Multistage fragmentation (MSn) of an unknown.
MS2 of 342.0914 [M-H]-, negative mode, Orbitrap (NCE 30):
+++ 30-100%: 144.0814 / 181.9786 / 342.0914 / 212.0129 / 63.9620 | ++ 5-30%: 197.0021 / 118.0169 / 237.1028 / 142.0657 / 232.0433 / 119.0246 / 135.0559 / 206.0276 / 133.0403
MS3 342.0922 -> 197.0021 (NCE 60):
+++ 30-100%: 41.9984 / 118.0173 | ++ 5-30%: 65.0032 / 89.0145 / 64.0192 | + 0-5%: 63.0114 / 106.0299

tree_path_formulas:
C17H16N3O3S- -(C10H11N)-> C7H5N2O3S-
formula: C17H17N3O3S
smiles: Cc1ccc2c(c1)CCC2NS(=O)(=O)c1cnc2onc(C)c2c1
